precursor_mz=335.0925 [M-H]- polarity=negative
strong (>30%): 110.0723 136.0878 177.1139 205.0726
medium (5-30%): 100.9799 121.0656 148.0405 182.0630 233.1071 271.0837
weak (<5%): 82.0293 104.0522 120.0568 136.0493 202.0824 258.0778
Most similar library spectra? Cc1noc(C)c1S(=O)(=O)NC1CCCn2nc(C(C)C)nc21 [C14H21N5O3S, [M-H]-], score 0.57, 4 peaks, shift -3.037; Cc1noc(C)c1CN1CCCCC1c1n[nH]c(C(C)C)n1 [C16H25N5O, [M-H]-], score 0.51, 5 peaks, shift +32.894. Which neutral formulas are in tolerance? C8H23Cl2N6O2P (+0.2 ppm), C15H17ClN4O3 (+2.6 ppm), C11H10F2N10O (-2.8 ppm), C9H22Cl2N4O5 (+9.1 ppm); 91 CHNOPSFCl formulas within 10 ppm. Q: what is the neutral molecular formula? C15H17ClN4O3. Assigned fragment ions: 233.1071 C11H13N4O2-, 120.0568 C6H6N3-, 110.0723 C5H8N3-, 104.0522 C7H6N-, 100.9799 C4H2ClO-, 82.0293 C4H4NO-. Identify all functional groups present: amide; lactam; furan; pyrazole; aryl chloride. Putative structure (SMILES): Cc1cc(N2CCCC(NC(=O)c3ccc(Cl)o3)C2=O)n(C)n1. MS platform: Bruker timsTOF Pro 2. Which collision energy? 40 eV. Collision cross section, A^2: 181.5.
